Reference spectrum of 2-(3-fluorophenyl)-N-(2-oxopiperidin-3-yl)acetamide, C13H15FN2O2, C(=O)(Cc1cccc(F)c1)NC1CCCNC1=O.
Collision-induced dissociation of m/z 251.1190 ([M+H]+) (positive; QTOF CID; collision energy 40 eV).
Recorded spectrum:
109.0453 (999, C7H6F+), 115.0871 (292, C5H11N2O+), 70.0659 (249, C4H8N+), 97.0766 (103, C5H9N2+), 83.0302 (62), 98.0610 (38, C5H8NO+)
